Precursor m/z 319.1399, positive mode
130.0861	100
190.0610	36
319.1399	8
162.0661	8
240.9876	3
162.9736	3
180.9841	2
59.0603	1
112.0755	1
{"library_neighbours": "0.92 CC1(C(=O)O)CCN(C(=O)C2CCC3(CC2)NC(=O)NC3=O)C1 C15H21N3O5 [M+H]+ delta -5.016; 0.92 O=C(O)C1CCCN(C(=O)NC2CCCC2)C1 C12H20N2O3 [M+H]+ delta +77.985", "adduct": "[M+H]+", "candidate_formulas": "C11H23FO9 (0.0 ppm), C15H18N4O4 (-0.6 ppm), C9H19N8O3P (+2.7 ppm), C9H24Cl2N6O2 (-3.6 ppm); 23 CHNOPSFCl formulas within 5 ppm", "formula": "C15H18N4O4", "precursor_ion": "C15H19N4O4+", "fragments": "190.0610 C9H8N3O2+; 162.0661 C8H8N3O+; 130.0861 C6H12NO2+", "rdbe": "9", "smiles": "Cc1nc2cc[nH]n2c(=O)c1CC(=O)N1CCCC(C(=O)O)C1", "instrument": "Orbitrap ID-X", "collision_energy": "NCE 15%"}
